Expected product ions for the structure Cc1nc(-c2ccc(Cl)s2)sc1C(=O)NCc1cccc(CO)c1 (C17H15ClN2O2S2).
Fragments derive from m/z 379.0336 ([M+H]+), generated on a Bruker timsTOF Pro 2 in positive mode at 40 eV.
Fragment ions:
{"peaks": [[215.9710, 100, "C8H7ClNS2+"], [142.0783, 78], [105.0702, 77, "C8H9+"], [241.9501, 55, "C9H5ClNOS2+"], [181.0021, 43], [146.0607, 35, "C9H8NO+"], [175.0583, 27], [213.9554, 24, "C8H5ClNS2+"], [160.9287, 22], [331.9967, 21, "C16H11ClNOS2+"]]}
CCS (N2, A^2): 191.6
